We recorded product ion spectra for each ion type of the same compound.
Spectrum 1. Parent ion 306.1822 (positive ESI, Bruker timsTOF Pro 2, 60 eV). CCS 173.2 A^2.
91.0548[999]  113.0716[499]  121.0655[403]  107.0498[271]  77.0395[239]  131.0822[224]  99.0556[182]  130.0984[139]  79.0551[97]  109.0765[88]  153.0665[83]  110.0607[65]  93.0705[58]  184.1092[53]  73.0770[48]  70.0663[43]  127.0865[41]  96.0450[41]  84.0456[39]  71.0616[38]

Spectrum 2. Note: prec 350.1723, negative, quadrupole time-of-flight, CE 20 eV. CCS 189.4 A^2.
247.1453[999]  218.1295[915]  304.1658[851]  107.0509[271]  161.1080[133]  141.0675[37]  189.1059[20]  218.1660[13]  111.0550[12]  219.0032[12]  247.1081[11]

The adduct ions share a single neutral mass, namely 305.1749 from 306.1822 as [M+H]+, 305.1741 from 350.1723 as [M+HCOO]-.
Question: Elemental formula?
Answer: C16H23N3O3
Question: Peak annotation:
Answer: from the [M+H]+ precursor, 121.0655 C8H9O+, 113.0716 C5H9N2O+, 107.0498 C7H7O+, 91.0548 C7H7+, 77.0395 C6H5+
Question: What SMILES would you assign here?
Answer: CCC(Oc1ccccc1C)C(=O)N1CC(NC(=O)NC)C1
